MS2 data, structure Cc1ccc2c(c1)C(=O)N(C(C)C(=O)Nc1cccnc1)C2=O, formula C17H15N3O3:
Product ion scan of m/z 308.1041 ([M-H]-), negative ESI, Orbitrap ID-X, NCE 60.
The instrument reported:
mass,INTENSITY
41.9981,10
160.0398,100
173.0477,6
